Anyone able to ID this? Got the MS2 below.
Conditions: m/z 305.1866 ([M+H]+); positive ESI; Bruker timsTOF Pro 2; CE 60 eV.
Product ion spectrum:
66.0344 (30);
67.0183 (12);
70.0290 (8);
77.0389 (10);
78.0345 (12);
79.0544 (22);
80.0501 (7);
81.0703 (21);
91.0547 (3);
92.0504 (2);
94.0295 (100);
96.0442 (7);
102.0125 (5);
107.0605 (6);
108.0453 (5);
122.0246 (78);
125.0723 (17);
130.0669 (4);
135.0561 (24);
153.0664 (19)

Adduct [M+H]+ -> M = 305.1866 - 1.0073 = 304.1793 Da
Candidate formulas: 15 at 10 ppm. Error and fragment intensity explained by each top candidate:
C10H24N8OS -0.2 ppm, 73%
C17H24N2O3 +2.1 ppm, 99%
C11H25N6O2P +5.5 ppm, 73%
C10H21FN8O2 +7.1 ppm, 74%
C12H22F2N6O -9.8 ppm, 72%
Selected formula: C17H24N2O3 (error +2.1 ppm, RDBE 7).
Sub-formulas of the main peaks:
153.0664 C7H9N2O2+, loss of C10H16O
135.0561 C7H7N2O+, loss of C10H18O2
125.0723 C6H9N2O+, loss of C11H16O2
122.0246 C6H4NO2+, loss of C11H21NO
94.0295 C5H4NO+, loss of C12H21NO2
81.0703 C6H9+, loss of C11H16N2O3
79.0544 C6H7+, loss of C11H18N2O3
67.0183 C4H3O+, loss of C13H22N2O2
66.0344 C4H4N+, loss of C13H21NO3
Fragment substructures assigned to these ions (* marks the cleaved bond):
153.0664 *Oc1cc(C(=O)N(*)C)ccn1
135.0561 *c1cc(C(=O)N(*)C)ccn1
122.0246 *Oc1cc(C(*)=O)ccn1
94.0295 *Oc1cc(*)ccn1
Best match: CN(CC1CCCCO1)C(=O)c1ccnc(OC2CCC2)c1 [C17H24N2O3]
